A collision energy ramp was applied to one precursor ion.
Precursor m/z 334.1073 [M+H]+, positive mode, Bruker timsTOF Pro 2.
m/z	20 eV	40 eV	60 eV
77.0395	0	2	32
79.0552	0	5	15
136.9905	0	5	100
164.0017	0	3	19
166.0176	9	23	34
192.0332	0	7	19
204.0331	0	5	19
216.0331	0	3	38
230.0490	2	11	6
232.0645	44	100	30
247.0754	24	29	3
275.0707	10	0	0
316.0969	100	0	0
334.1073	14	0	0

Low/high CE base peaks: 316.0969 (C15H15ClN5O+) / 136.9905 (C6H2ClN2+).
1. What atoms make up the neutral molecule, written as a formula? C15H16ClN5O2
2. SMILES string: c1(CC2(O)CCCN(c3ccc(Cl)c(C#N)n3)C2)nc(C)no1
